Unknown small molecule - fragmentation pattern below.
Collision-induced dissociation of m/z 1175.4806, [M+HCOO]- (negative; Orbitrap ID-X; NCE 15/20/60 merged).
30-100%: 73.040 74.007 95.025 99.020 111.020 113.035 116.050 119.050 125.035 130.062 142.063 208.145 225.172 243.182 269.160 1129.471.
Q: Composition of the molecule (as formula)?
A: C57H70N12O9S2
Q: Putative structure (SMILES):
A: CC(C)C1NC(=O)C(CCCCN)NC(=O)C(Cc2c[nH]c3ccccc23)NC(=O)C(Cc2ccc(O)cc2)NC(=O)C(NC(=O)C(N)Cc2ccccc2)CSSCC(C(=O)NC(Cc2c[nH]c3ccccc23)C(N)=O)NC1=O
Q: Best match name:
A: Vapreotide
